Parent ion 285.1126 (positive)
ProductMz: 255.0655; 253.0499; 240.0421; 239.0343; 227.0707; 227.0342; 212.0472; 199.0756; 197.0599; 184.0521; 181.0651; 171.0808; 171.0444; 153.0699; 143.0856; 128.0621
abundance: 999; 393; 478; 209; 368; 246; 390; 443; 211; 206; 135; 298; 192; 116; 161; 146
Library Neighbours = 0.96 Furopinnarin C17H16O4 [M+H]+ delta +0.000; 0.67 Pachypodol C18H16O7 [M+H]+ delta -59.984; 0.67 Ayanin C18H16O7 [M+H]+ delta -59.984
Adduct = [M+H]+
Neutral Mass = 284.1049
Formula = C17H16O4
Fragments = 255.0655 C15H11O4+, 240.0421 C14H8O4+, 227.0707 C14H11O3+, 212.0472 C13H8O3+, 199.0756 C13H11O2+
Class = Coumarins and derivatives / Furanocoumarins
Smiles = C=CC(C)(C)c1c2ccoc2c(OC)c2oc(=O)ccc12
Name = Benahorin
Instrument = Orbitrap ID-X
Collision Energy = NCE 60
